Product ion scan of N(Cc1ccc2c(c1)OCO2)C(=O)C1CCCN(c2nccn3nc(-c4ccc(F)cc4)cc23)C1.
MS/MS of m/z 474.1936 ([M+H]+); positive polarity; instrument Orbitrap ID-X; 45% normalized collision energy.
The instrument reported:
94.0645: 0.060 C6H8N+; 135.0434: 1.000 C8H7O2+; 230.0721: 0.044; 295.1353: 0.046 C17H16FN4+; 323.1301: 0.425 C18H16FN4O+
